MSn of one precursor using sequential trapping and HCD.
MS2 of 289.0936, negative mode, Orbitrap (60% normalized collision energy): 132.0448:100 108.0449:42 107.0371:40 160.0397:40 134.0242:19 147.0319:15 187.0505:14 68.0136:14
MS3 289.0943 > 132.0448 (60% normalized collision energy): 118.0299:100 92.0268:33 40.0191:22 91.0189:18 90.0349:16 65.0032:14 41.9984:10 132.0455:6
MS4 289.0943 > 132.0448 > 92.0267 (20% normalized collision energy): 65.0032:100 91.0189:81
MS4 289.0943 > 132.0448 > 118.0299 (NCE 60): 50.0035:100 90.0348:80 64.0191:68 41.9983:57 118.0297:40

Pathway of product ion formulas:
C13H13N4O4- -(C5H7N3O3)-> C8H6NO- -(C2H2N)-> C6H4O-
C13H13N4O4- -(C5H7N3O3)-> C8H6NO- -(CH2)-> C7H4NO-
adduct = [M-H]-
formula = C13H14N4O4
smiles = CCOc1ccccc1NC(=O)c1cn(CC(=O)O)nn1
